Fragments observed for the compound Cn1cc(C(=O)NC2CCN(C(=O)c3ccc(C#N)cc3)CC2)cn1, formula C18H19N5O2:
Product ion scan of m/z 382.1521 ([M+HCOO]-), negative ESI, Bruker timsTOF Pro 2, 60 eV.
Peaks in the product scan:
strong (>30%): 102.0363 [C7H4N-] 81.0477 [C4H5N2-]
medium (5-30%): 254.0953 [C14H12N3O2-] 249.0779 209.0722 [C13H9N2O-] 198.0662 [C11H8N3O-] 145.0396 [C8H5N2O-]
Collision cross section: 196.1
